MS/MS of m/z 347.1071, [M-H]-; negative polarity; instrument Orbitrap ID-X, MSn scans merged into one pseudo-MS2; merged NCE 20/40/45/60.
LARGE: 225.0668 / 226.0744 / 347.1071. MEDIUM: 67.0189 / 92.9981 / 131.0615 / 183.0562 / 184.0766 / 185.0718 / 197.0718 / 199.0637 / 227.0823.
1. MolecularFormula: C17H20N2O4S
2. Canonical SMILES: CC(C)CS(=O)(=O)Nc1ccc2c(c1)N(C(=O)c1ccco1)CC2
